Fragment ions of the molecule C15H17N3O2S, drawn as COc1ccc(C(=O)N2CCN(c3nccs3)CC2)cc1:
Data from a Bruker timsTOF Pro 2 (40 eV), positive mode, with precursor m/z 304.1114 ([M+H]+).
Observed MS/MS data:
77.0386 (11, C6H5+), 92.0258 (4), 107.0493 (12, C7H7O+), 135.0445 (100, C8H7O2+)
CCS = 169.5
